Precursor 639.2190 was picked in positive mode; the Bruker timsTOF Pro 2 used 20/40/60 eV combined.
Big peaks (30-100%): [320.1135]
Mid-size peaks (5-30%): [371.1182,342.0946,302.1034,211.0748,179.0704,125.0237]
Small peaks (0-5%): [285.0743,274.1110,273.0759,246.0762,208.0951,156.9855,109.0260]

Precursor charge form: [2M+H]+. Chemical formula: C16H17NO6. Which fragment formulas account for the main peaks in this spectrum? 320.1135 C16H18NO6+; 302.1034 C16H16NO5+; 179.0704 C10H11O3+; 125.0237 C6H5O3+. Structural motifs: carboxylic acid; amide; methoxy; benzene ring; furan. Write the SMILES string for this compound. COc1cc(C(=O)NCc2ccc(C(=O)O)o2)cc(OC)c1C.
